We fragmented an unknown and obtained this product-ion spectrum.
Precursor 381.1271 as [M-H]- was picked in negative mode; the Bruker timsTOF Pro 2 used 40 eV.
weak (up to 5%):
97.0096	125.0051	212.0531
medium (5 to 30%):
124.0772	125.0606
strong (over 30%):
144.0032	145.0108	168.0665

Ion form [M-H]-; neutral M computed as 381.1271 + 1.0073 = 382.1344.
Accurate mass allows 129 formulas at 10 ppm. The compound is C18H20F2N2O5 (+0.9 ppm, 9 rings plus double bonds).
Fragment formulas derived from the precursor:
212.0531 C10H8F2NO2-, loss of C8H11NO3
168.0665 C8H10NO3-, loss of C10H9F2NO2
145.0108 C6H3F2O2-, loss of C12H16N2O3
144.0032 C6H2F2O2-, loss of C12H17N2O3
125.0606 C7H9O2-, loss of C11H10F2N2O3
124.0772 C7H10NO-, loss of C11H9F2NO4
97.0096 C5H2FO-, loss of C13H17FN2O4
Give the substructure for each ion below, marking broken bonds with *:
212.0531 *N1CC2Oc3c(F)ccc(F)c3OC2C1
168.0665 *C(=O)NC1CCC(C(=O)O)CC1
145.0108 *Oc1c(F)ccc(F)c1O*
144.0032 *Oc1c(F)ccc(F)c1O*
Verdict: O1c2c(F)ccc(F)c2OC2CN(C(=O)NC3CCC(C(=O)O)CC3)CC12 (formula C18H20F2N2O5).
